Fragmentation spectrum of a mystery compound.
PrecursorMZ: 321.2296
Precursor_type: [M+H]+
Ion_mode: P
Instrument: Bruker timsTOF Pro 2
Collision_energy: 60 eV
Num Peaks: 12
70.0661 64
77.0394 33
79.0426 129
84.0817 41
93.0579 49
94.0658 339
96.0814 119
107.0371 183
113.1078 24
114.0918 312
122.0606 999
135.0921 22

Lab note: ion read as [M+H]+, so M = 321.2296 - 1.0073 = 320.2223 Da.
Accurate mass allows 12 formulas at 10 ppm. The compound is C17H28N4O2 (+3.4 ppm, 6 rings plus double bonds).
Sub-formulas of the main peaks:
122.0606 C7H8NO+, loss of C10H21N3O
114.0918 C6H12NO+, loss of C11H17N3O
96.0814 C6H10N+, loss of C11H19N3O2
94.0658 C6H8N+, loss of C11H21N3O2
93.0579 C6H7N+, loss of C11H22N3O2
84.0817 C5H10N+, loss of C12H19N3O2
79.0426 C5H5N+, loss of C12H24N3O2
77.0394 C6H5+, loss of C11H24N4O2
70.0661 C4H8N+, loss of C13H21N3O2; pyrrolinium (proline/pyrrolidine immonium)
Assign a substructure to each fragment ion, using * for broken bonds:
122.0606 *C(=O)c1cc[nH]c1CC
114.0918 *CCN1CCOCC1
96.0814 *c1cc[nH]c1CC
94.0658 *c1cc[nH]c1CC
All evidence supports C17H28N4O2 with the connectivity CCc1[nH]ccc1C(=O)NC1CCN(CCN2CCOCC2)C1.
